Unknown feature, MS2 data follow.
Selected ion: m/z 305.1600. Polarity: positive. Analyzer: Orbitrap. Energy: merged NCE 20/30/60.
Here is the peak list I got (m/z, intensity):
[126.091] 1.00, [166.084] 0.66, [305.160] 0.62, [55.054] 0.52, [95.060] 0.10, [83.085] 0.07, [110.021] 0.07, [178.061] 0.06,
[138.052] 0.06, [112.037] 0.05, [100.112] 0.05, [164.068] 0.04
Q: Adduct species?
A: [M+H]+
Q: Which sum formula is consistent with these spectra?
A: C15H20N4O3
Q: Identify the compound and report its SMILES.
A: CC1CCN(C(=O)C(=O)N2CCc3c(nc[nH]c3=O)C2)CC1
